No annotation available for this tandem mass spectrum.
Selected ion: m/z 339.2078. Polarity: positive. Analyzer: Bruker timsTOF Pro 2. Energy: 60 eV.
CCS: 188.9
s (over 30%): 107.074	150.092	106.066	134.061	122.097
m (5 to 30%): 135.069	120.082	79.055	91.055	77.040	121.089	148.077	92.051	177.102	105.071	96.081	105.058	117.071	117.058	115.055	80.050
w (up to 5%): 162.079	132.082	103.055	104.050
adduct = [M+H]+
formula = C21H26N2O2
smiles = CC(C)c1ccc(C(=O)N2CCC(c3ccccc3)C(CO)C2)cn1
